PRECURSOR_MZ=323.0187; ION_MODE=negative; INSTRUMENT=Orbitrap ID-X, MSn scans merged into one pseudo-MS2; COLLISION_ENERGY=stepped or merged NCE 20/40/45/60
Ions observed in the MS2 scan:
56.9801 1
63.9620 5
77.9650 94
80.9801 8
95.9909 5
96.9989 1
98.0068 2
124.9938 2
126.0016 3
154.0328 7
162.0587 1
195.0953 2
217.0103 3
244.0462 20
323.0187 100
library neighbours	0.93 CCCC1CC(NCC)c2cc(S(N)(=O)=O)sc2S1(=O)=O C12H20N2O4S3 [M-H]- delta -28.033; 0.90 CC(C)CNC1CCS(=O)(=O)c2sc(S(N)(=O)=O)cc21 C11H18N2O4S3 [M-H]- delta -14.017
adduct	[M-H]-
formula	C10H16N2O4S3
class	Organoheterocyclic compounds > Thiophenes > 2,3,5-trisubstituted thiophenes
smiles	s1c(S(N)(=O)=O)cc2c1S(=O)(=O)C(C)CC2NCC
name	dorzolamide
